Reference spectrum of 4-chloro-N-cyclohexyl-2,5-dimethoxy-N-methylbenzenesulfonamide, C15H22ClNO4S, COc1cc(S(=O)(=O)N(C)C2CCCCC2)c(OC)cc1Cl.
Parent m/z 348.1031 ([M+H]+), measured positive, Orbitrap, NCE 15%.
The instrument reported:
266.025 100 C9H13ClNO4S+
252.993 29
234.983 16 C8H8ClO4S+
171.020 6 C8H8ClO2+
348.104 2 C15H23ClNO4S+
